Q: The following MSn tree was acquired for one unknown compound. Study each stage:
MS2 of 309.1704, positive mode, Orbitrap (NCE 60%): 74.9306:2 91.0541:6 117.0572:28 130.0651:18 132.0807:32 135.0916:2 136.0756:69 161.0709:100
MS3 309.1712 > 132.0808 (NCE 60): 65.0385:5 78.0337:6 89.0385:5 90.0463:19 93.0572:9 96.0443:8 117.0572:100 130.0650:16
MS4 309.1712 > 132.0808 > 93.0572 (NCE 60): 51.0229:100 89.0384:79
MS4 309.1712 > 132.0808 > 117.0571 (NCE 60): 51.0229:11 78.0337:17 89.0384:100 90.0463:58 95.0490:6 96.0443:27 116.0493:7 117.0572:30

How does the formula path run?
C18H21N4O+ -(C9H11N3O)-> C9H10N+ -(C3H3)-> C6H7N+
C18H21N4O+ -(C9H11N3O)-> C9H10N+ -(CH3)-> C8H7N+
Question: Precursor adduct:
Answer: [M+H]+
Question: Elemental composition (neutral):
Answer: C18H20N4O
Question: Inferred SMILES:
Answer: O=C(Nc1ccc2c(n1)CCC2)NC(c1ccccn1)C1CC1
